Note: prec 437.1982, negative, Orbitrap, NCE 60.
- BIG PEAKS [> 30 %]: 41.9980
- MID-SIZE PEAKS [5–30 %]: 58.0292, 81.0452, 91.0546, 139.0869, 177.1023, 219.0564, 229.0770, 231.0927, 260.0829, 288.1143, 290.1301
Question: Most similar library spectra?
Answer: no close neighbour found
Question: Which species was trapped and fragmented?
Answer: [M-H]-
Question: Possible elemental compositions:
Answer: C24H35FO2S2 (-1.8 ppm), C24H27FN4O3 (-2.8 ppm), C15H29F2N8O3P (-3.1 ppm), C16H28F2N6O6 (+3.7 ppm); 74 CHNOPSFCl formulas within 5 ppm
Question: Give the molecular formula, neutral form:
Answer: C24H27FN4O3
Question: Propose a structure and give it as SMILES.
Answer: O=C(CN1CCC2(CC1)NC(=O)N(Cc1ccc(F)cc1)C2=O)NCCc1ccccc1
